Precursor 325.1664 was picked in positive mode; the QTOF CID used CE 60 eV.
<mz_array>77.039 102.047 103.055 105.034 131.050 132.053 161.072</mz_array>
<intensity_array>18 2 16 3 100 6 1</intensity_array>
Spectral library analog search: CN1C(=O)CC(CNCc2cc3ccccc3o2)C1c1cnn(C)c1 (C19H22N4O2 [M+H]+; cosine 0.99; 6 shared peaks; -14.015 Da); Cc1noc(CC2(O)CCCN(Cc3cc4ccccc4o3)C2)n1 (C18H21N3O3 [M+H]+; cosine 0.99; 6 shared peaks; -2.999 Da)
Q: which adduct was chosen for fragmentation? [M+H]+
Which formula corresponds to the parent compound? C18H20N4O2
Which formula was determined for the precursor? C18H21N4O2+
Structure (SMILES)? NC(=O)c1cnn2c1CC(CNCc1cc3ccccc3o1)CC2
